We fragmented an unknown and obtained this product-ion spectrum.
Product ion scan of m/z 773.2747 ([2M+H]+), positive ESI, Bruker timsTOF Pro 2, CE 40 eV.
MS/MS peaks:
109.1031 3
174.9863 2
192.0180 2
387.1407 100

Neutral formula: C17H26N2O4S2
What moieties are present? sulfone; urea; thiophene
Deduced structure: C(=O)(NCc1ccc(S(C)(=O)=O)s1)NC1CCC2(CCOCC2)CC1
